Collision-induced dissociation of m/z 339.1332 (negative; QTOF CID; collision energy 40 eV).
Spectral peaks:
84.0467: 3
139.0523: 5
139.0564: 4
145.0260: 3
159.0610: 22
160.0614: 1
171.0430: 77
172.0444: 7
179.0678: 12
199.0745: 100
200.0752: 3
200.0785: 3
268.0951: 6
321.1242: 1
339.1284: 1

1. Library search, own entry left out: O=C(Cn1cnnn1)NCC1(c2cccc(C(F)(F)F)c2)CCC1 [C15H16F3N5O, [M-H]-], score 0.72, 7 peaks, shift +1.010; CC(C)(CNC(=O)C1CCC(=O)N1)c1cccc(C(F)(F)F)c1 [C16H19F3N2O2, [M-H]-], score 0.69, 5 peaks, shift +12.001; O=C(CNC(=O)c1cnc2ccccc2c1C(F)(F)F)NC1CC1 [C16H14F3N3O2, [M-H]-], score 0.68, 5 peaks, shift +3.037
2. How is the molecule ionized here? [M-H]-
3. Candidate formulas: C17H19F3N2O2 (+1.8 ppm), C11H21FN4O7 (+3.1 ppm), C23H17FN2 (+8.5 ppm); 60 CHNOPSFCl formulas within 10 ppm
4. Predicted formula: C17H19F3N2O2
5. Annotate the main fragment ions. 268.0951 C14H13F3NO-; 199.0745 C11H10F3-; 179.0678 C11H9F2-; 171.0430 C9H6F3-; 159.0610 C11H8F-; 139.0523 C6H7N2O2-
6. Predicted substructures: amide; benzene ring; trifluoromethyl
7. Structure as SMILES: NC(=O)C1(C(=O)NCC2(c3cccc(C(F)(F)F)c3)CCC2)CC1
